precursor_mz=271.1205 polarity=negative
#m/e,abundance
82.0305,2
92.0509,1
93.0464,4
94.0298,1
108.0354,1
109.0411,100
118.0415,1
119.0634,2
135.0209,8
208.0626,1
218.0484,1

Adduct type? [M-H]-. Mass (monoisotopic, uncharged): 272.1273. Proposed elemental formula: C14H16N4O2. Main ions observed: 135.0209 C6H3N2O2-; 109.0411 C5H5N2O-; 93.0464 C5H5N2-. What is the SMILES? CC(C)Nc1ncccc1C(=O)Nc1ncccc1O. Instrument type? Bruker timsTOF Pro 2. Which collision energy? 60 eV. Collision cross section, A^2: 162.5.
